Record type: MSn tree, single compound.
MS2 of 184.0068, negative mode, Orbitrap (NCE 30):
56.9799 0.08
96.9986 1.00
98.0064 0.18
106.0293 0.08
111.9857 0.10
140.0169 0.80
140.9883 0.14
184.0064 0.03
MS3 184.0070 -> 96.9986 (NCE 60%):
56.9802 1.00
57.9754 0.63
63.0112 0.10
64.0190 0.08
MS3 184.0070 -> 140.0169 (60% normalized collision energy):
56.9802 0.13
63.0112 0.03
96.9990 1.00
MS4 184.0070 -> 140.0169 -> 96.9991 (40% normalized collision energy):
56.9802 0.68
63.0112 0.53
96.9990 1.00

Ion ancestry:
C7H6NO3S- -(C3H3O3)-> C4H3NS-
C7H6NO3S- -(CO2)-> C6H6NOS- -(C2H3O)-> C4H3NS-
Adduct	[M-H]-
Formula	C7H7NO3S
Smiles	CC(=O)Nc1ccc(C(=O)O)s1
